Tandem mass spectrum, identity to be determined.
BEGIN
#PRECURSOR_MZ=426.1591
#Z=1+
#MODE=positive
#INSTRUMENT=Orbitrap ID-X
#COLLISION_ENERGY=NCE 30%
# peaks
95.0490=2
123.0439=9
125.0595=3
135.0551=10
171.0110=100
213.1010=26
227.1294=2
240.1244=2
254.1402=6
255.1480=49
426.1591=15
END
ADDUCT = [M+H]+
FORMULA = C21H23N5O3S
GROUPS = methoxy; aniline nitrogen; sulfonamide; benzene ring
SMILES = COc1ccc(S(=O)(=O)N(C)c2nc3ccccc3n3c(CC(C)C)nnc23)cc1
